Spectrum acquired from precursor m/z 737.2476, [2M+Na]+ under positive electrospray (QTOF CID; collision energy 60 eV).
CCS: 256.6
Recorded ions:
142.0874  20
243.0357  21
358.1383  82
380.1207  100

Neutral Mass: 357.1300
Precursor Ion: C32H36F6N6NaO6+
Fragments: 142.0874 C7H12NO2+
Formula: C16H18F3N3O3
Rdbe: 8
Smiles: CN(CC1CCCO1)C(=O)c1ccc2c(c1)[nH]c(=O)n2CC(F)(F)F
